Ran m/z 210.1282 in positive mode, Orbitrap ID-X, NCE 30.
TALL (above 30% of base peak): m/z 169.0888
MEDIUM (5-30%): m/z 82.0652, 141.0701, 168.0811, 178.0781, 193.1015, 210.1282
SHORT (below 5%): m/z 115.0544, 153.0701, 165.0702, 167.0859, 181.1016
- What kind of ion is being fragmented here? [M+H]+
- Neutral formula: C15H15N
- Report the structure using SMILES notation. c1ccc2cc(C34CNCC3C4)ccc2c1
- Exam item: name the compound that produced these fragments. Centanafadine
